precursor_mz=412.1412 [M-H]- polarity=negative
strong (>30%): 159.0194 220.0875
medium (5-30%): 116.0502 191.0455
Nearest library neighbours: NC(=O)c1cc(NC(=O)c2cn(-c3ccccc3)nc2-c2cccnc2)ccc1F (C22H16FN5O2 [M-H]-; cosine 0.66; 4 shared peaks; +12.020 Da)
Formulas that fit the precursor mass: C23H19N5O3 (-0.8 ppm), C19H23F3N3O2P (+1.2 ppm), C13H25F2N7O2S2 (+1.3 ppm), C18H22F3N5OS (-3.0 ppm), C10H24ClF4N9S (-3.7 ppm); 69 CHNOPSFCl formulas within 5 ppm
Which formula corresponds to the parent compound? C23H19N5O3
Precursor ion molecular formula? C23H18N5O3-
Functional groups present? amide, methoxy, carbamate, benzene ring, pyridine, pyrazole
Annotated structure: COC(=O)Nc1ccc(NC(=O)c2cn(-c3ccccc3)nc2-c2cccnc2)cc1
Instrument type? Orbitrap ID-X
Which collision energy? NCE 45
